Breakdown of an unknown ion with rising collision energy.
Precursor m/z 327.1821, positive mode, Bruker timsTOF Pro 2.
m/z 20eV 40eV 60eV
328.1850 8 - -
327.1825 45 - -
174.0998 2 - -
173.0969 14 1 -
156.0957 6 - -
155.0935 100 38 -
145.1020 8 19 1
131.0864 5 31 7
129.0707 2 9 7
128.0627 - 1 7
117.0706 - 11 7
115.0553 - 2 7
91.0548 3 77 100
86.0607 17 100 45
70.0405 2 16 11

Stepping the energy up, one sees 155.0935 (C6H11N4O+) lose its lead to 91.0548 (C7H7+).
ADDUCT	[M+H]+
FRAGMENTS	173.0969 C12H13O+, 155.0935 C6H11N4O+, 145.1020 C11H13+, 131.0864 C10H11+, 117.0706 C9H9+, 91.0548 C7H7+, 86.0607 C4H8NO+, 70.0405 C2H4N3+
FORMULA	C18H22N4O2
SMILES	O=C(CC1CC1Cc1ccccc1)N1CCOCC1c1nc[nH]n1
